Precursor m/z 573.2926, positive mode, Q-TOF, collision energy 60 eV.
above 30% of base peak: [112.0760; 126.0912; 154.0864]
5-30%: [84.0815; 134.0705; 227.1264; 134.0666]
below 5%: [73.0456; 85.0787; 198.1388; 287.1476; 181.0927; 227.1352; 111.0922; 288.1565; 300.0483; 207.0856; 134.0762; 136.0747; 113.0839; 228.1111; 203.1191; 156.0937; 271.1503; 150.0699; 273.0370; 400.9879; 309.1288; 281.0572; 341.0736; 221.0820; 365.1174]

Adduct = [2M+H]+
Formula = C15H18N4O2
Fragments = 154.0864 C8H12NO2+, 134.0705 C7H8N3+, 126.0912 C7H12NO+, 112.0760 C6H10NO+, 84.0815 C5H10N+
Groups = amide; benzene ring; piperidine; pyrazole
Smiles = CC(=O)N1CCCC(C(=O)Nc2ccc3c[nH]nc3c2)C1
